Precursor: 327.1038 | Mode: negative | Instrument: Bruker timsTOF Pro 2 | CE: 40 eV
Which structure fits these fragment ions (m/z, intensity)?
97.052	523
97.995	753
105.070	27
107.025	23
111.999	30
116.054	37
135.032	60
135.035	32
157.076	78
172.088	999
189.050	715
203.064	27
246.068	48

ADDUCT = [M-H]-
FORMULA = C15H16N6OS
GROUPS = amide; thioether; benzene ring; imidazole
SMILES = Cc1ccccc1-n1ccnc1SCC(=O)NCc1c[nH]nn1
